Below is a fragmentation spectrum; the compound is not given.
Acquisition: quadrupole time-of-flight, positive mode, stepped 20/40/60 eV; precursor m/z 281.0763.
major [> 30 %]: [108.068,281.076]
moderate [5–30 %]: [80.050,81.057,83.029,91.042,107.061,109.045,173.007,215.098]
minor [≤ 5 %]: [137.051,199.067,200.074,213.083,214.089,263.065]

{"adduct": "[M+H]+", "formula": "C13H13FN2O2S", "smiles": "Cc1cc(S(=O)(=O)Nc2ncccc2C)ccc1F"}
